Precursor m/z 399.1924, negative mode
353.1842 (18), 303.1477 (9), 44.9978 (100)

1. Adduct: [M+HCOO]-
2. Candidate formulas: C21H26N2O3 (-0.4 ppm), C12H28FN6O3P (-0.7 ppm), C15H27N6O2P (+2.5 ppm), C16H35ClN2S2 (+3.3 ppm), C18H33ClF2S (-5.0 ppm); 20 CHNOPSFCl formulas within 5 ppm
3. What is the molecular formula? C21H26N2O3
4. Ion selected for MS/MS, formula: C22H27N2O5-
5. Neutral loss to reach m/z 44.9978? C21H26N2O3
6. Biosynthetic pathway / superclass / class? Alkaloids; Tryptophan alkaloids; Yohimbine-like alkaloids
7. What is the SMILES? COC(=O)C1C(O)CCC2CN3CCc4c([nH]c5ccccc45)C3CC21
8. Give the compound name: .beta.-Yohimbine
9. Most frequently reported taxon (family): Apocynaceae
10. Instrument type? Orbitrap ID-X
11. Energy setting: stepped or merged NCE 15/20/60
